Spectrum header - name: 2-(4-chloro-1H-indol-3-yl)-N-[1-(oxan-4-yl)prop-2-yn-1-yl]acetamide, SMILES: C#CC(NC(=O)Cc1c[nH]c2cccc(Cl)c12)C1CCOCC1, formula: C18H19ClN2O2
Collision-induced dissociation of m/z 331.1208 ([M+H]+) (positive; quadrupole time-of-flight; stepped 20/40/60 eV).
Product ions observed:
S above 30% of base peak: 164.027 [C9H7ClN+]
M 5-30%: 123.081 [C8H11O+] / 128.050 [C9H6N+] / 129.057 [C9H7N+] / 140.107 [C8H14NO+] / 331.121 [C18H20ClN2O2+]
W below 5%: 77.039 [C6H5+] / 83.049 [C5H7O+] / 91.055 [C7H7+] / 93.070 [C7H9+] / 101.039 [C8H5+]
Collision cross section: 171.1
